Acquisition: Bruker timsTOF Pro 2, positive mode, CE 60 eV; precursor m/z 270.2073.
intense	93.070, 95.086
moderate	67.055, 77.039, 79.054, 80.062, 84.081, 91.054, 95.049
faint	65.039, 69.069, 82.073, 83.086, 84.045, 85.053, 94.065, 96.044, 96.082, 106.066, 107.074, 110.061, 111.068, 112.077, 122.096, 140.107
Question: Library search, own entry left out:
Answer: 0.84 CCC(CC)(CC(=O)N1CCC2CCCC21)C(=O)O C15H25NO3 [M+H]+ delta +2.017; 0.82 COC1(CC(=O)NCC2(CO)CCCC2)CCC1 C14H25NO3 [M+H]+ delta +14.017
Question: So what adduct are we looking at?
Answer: [M+H]+
Question: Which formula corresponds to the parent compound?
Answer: C15H27NO3
Question: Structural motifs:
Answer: amide; alcohol
Question: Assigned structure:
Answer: N(C(=O)C1CCOC1C(C)C)C1CCC(CO)CC1
